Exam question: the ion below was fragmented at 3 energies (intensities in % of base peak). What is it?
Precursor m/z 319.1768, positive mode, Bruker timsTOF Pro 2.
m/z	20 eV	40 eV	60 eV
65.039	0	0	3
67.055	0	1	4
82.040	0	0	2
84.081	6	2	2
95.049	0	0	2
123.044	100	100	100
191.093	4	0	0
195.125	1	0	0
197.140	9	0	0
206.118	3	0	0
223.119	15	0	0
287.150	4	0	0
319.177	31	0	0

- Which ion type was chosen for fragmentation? [M+H]+
- Major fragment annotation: 223.119 C10H15N4O2+; 123.044 C7H7O2+
- What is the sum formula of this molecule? C16H22N4O3
- Connectivity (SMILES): COCc1n[nH]c(C2CCCCN2C(=O)c2c(C)coc2C)n1
